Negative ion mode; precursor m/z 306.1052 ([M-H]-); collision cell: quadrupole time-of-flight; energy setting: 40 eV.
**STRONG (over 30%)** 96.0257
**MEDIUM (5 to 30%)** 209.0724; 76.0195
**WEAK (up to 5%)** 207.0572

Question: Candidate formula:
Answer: C18H14FN3O
Question: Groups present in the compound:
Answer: amide, benzene ring, pyridine, aryl fluoride
Question: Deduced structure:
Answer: O=C(Nc1ccc(Cc2ccncc2)cc1)c1ccncc1F
